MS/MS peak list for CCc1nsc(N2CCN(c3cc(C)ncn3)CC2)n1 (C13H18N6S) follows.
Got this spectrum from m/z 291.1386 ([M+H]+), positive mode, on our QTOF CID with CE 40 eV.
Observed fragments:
100.022 13
109.076 39
127.033 58 C5H7N2S+
136.087 100 C7H10N3+
162.103 58 C9H12N3+
182.076 32 C8H12N3S+
204.125 90
291.139 13 C13H19N6S+
